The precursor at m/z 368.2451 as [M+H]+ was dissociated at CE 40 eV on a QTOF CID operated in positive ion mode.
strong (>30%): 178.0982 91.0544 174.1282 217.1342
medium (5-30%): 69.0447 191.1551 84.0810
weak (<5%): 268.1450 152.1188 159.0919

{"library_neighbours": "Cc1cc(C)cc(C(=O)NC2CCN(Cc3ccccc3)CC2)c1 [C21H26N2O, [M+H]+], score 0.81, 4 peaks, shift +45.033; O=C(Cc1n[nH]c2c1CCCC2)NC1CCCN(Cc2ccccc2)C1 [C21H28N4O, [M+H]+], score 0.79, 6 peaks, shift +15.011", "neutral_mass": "367.2372", "candidate_formulas": "C13H31ClFN9 (+0.9 ppm), C21H29N5O (+1.7 ppm), C21H37NS2 (+2.9 ppm), C16H29F4N5 (+5.2 ppm), C17H35ClFN3O2 (-6.4 ppm); 23 CHNOPSFCl formulas within 10 ppm", "formula": "C21H29N5O", "fragments": "217.1342 C13H17N2O+, 178.0982 C9H12N3O+, 174.1282 C12H16N+, 91.0544 C7H7+, 69.0447 C3H5N2+", "groups": "tertiary amine, urea, benzene ring, piperidine, imidazole", "smiles": "O=C(NC1CCCN(Cc2ccccc2)C1)NC1CCCC1n1ccnc1"}
